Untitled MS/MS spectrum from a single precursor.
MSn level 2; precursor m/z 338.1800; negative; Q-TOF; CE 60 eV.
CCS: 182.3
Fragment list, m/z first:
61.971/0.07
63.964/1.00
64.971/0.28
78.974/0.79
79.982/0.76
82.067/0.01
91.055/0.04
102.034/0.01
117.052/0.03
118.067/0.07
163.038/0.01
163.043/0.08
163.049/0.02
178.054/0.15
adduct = [M-H]-
formula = C18H29NO3S
smiles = Cc1ccccc1C(CC(C)C)NS(=O)(=O)CC1CCOCC1
name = N-[3-methyl-1-(2-methylphenyl)butyl]-1-(oxan-4-yl)methanesulfonamide
